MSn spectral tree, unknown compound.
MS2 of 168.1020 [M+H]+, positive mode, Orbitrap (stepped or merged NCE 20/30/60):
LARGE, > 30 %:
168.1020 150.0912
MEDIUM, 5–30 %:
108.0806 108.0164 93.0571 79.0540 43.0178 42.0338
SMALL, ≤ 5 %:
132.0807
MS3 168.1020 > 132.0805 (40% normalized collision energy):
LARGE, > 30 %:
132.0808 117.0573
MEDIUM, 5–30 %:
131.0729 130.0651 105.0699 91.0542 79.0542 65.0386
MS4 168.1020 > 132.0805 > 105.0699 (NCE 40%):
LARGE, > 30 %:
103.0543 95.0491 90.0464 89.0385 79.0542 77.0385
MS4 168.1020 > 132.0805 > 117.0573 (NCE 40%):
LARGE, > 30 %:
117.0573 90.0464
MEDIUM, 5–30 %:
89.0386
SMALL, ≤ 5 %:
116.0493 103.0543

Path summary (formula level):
C9H14NO2+ -(H4O2)-> C9H10N+ -(CHN)-> C8H9+
C9H14NO2+ -(H4O2)-> C9H10N+ -(CH3)-> C8H7N+
formula	C9H13NO2
class	Organoheterocyclic compounds > Pyridines and derivatives > Hydropyridines
smiles	CC(=O)C1=C(C)NC(C)CC1=O
